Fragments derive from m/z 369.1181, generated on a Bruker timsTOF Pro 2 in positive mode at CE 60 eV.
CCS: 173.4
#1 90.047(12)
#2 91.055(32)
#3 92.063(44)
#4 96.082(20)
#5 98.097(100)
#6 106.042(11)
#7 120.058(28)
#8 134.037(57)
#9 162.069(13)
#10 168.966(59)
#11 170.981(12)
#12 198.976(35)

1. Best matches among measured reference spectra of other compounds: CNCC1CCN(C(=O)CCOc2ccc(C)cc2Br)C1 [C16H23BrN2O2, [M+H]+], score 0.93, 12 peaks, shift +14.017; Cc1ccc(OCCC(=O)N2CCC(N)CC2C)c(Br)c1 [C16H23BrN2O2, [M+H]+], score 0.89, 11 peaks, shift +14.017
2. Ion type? [M+H]+
3. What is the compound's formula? C17H25BrN2O2
4. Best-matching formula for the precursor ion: C17H26BrN2O2+
5. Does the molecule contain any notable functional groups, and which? amide; secondary amine; benzene ring; piperidine; aryl bromide
6. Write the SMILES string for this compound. CNCC1CCCN(C(=O)CCOc2ccc(C)cc2Br)C1
